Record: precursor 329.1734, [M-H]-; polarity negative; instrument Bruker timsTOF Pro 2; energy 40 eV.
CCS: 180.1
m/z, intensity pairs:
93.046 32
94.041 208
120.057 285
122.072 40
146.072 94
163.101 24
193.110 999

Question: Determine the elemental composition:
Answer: C16H22N6O2
Question: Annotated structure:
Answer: Cn1cc(CC(=O)NC2CCOCC2Nc2ccncn2)c(C)n1
